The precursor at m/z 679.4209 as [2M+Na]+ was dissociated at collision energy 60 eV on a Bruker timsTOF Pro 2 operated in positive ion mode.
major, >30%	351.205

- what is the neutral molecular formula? C20H28N2O2
- Precursor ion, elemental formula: C40H56N4NaO4+
- Formula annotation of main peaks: 351.205 C20H28N2NaO2+
